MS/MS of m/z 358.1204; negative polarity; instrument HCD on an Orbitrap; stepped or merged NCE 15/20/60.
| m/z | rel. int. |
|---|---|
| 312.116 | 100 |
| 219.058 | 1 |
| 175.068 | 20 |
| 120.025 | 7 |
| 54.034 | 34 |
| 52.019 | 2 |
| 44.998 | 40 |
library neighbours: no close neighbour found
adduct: [M+HCOO]-
neutral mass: 313.1227
candidate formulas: C12H17ClFN7 (+1.3 ppm), C17H16FN3O2 (-1.5 ppm), C11H24ClN3O3S (-1.6 ppm), C12H25ClNO4P (+3.9 ppm), C12H19N5O3S (+4.3 ppm); 21 CHNOPSFCl formulas within 5 ppm
formula: C17H16FN3O2
fragments: 312.116 C17H15FN3O2-, 175.068 C10H8FN2-, 54.034 C3H4N-
neutral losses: CH2O2 (formic acid from the adduct) to 312.116
groups: amide; benzene ring; furan; pyrazole; aryl fluoride
smiles: Cn1nc(-c2ccc(F)cc2)cc1C(=O)NCCc1ccoc1
